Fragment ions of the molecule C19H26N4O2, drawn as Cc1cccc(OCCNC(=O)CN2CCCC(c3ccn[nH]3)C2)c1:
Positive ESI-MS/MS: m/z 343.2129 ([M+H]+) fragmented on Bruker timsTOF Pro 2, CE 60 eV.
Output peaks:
70.0650 4
80.0498 7
81.0448 55
82.0654 22
94.0654 16
95.0609 19
107.0607 12
119.0607 9
121.0764 100
133.0763 9
135.0920 32
136.0899 10
147.0925 4
149.0949 9
164.1185 67
Ion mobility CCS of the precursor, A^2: 185.9
